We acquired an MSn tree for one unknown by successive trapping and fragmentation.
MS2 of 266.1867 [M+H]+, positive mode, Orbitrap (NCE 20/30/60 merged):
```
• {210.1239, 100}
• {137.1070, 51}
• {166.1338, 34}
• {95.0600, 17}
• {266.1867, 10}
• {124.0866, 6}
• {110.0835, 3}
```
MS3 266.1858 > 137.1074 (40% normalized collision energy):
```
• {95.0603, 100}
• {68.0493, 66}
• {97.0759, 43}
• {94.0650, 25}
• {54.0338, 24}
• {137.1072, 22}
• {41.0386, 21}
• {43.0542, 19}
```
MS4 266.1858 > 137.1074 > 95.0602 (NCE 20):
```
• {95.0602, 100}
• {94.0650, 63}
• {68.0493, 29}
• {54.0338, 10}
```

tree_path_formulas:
C14H24N3O2+ -(C6H11NO2)-> C8H13N2+ -(C3H6)-> C5H7N2+
Formula: C14H23N3O2
Smiles: CC(C)c1n[nH]c2c1CN(C(=O)OC(C)(C)C)CC2
